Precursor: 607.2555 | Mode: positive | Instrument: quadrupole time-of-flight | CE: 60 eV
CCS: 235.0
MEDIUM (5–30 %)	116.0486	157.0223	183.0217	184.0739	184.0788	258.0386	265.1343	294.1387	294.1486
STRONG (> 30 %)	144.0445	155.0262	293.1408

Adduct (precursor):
[2M+Na]+
Formula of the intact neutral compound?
C17H16N4O
Chemical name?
N-(2,5-dimethylphenyl)-3-(1H-1,2,3-triazol-1-yl)benzamide
Translate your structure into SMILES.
Cc1ccc(C)c(NC(=O)c2cccc(-n3ccnn3)c2)c1
